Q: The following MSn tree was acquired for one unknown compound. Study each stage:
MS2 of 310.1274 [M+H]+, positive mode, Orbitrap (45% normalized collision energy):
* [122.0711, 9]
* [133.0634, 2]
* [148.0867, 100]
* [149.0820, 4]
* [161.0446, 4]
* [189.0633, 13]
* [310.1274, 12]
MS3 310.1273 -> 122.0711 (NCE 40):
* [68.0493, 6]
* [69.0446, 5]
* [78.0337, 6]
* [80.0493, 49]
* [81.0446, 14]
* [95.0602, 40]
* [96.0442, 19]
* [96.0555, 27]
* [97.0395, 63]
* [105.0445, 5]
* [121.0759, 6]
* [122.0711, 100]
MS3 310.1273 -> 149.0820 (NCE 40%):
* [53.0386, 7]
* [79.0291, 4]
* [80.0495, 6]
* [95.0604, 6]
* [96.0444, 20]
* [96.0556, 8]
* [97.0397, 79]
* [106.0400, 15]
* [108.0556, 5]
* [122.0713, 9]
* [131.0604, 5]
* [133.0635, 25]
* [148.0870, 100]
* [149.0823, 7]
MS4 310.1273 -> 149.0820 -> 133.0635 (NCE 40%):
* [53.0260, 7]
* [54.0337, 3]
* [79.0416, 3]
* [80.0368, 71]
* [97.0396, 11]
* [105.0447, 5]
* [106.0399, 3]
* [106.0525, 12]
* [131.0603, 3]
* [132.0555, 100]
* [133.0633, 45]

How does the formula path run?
C14H15F3N5+ -(C8H7F3N2)-> C6H8N3+
C14H15F3N5+ -(C7H6F3N)-> C7H9N4+ -(H2N)-> C7H7N3+
formula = C14H14F3N5
name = 2-{4-[2-(trifluoromethyl)pyridin-4-yl]piperazin-1-yl}pyrimidine
smiles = FC(F)(F)c1cc(N2CCN(c3ncccn3)CC2)ccn1
